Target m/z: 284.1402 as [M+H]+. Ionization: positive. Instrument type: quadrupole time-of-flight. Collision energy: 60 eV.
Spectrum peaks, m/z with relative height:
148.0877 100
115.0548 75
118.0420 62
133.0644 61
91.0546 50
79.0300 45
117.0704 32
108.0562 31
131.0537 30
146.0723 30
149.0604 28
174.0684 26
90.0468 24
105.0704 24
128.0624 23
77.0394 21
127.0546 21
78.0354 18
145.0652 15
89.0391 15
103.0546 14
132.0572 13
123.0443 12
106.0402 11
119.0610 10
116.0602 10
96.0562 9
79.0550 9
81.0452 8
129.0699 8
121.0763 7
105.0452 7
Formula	C16H17N3O2
Smiles	c1cc(C2CCCN2c2ncccn2)cc2c1OCCO2
